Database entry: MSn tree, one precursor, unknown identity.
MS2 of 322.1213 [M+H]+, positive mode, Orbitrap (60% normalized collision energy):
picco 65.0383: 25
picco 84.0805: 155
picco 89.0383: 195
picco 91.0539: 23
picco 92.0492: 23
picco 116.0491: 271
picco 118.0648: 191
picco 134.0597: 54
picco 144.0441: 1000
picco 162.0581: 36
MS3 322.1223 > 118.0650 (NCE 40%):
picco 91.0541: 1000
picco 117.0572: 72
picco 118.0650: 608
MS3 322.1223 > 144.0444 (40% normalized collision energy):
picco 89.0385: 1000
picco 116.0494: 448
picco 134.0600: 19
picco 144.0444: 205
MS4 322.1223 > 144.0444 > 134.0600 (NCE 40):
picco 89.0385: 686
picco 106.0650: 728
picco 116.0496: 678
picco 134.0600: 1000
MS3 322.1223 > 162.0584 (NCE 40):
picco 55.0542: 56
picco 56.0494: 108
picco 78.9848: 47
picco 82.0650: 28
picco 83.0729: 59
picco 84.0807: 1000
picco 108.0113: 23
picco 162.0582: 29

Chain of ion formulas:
C15H20N3O3S+ -(C7H12N2O3S)-> C8H8N+
C15H20N3O3S+ -(C6H14N2O2S)-> C9H6NO+
C15H20N3O3S+ -(C9H8N2O)-> C6H12NO2S+
Formula: C15H19N3O3S
Smiles: CS(=O)(=O)N1CCCC(NC(=O)c2cc3ccccc3[nH]2)C1
